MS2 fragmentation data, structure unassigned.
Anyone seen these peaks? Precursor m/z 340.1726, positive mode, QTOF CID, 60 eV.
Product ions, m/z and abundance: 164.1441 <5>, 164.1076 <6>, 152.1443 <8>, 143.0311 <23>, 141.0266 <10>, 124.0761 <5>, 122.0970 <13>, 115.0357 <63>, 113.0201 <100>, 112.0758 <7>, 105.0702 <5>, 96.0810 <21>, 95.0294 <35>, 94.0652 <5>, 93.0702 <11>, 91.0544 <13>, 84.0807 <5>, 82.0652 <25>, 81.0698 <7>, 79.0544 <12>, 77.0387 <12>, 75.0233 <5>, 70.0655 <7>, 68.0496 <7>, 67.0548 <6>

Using [M+H]+, the arithmetic 340.1726 - 1.0073 gives 339.1653 Da for M.
formula_candidates=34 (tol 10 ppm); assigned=C18H23F2NO3; error=+2.1 ppm; rdbe=7
Fragment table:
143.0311 C7H5F2O+, loss of C11H19NO2
122.0970 C8H12N+, loss of C10H12F2O3
115.0357 C6H5F2+, loss of C12H19NO3
113.0201 C6H3F2+, loss of C12H21NO3
96.0810 C6H10N+, loss of C12H14F2O3
95.0294 C6H4F+, loss of C12H20FNO3
82.0652 C5H8N+, loss of C13H16F2O3
Suggested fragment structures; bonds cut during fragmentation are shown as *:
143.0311 *COc1cc(F)cc(F)c1
115.0357 *c1cc(F)cc(F)c1
113.0201 *c1cc(F)cc(F)c1
Identified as c1c(F)cc(F)cc1OCC(=O)N1CCC(O)C(C2CCCC2)C1 (molecular formula C18H23F2NO3).
